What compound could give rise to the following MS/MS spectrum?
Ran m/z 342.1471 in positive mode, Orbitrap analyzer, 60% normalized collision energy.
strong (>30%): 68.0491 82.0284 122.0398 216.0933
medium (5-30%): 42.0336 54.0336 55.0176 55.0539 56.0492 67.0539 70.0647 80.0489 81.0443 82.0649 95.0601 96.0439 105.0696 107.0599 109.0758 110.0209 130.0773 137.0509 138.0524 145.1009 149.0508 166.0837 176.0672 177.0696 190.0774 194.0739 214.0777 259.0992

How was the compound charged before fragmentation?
[M+H]+
Formula:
C16H16FN7O
Substructures:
amide, benzene ring, aryl fluoride
What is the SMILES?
Cn1nncc1C(=O)NC1CCc2nnc(-c3ccc(F)cc3)n2C1
